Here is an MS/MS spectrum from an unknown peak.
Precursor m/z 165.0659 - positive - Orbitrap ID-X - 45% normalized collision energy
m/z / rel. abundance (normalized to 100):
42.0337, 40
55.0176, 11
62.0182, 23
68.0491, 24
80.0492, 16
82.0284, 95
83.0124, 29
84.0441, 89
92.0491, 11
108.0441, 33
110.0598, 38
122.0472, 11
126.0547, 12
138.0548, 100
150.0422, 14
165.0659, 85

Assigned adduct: [M+H]+. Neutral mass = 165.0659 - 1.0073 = 164.0586 Da.
Only C8H8N2O2 satisfies the 5 ppm criterion, deviating by +0.3 ppm (RDBE 6).
What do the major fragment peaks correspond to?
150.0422 C7H6N2O2+, loss of a methyl radical (CH3)
138.0548 C7H8NO2+, loss of hydrogen cyanide (CHN)
126.0547 C6H8NO2+, loss of C2HN
110.0598 C6H8NO+, loss of C2HNO
108.0441 C6H6NO+, loss of C2H3NO
92.0491 C6H6N+, loss of C2H3NO2
80.0492 C5H6N+, loss of C3H3NO2
Fragment-to-structure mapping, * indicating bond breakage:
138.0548 *c1c(OC)ccn(C)c1=O
110.0598 *c1ccn(C)c(=O)c1*
108.0441 *c1ccn(C)c(=O)c1*
Top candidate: Ricinine, C8H8N2O2, SMILES Cn1ccc(OC)c(C#N)c1=O
NPClassifier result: Alkaloids; Nicotinic acid alkaloids
Reported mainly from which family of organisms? Euphorbiaceae
